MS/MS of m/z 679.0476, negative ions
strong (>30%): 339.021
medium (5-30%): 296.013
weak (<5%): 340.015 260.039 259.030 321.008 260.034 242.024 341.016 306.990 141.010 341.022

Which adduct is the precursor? [2M-H]-. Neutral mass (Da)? 340.0285. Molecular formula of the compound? C14H13ClN2O4S. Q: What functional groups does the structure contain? amide, methoxy, aniline nitrogen, sulfonamide, benzene ring, aryl chloride. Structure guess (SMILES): COc1ccc(Cl)cc1S(=O)(=O)Nc1ccccc1C(N)=O. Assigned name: 2-(5-chloro-2-methoxybenzenesulfonamido)benzamide. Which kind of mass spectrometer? Bruker timsTOF Pro 2. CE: 60 eV. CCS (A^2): 233.0.
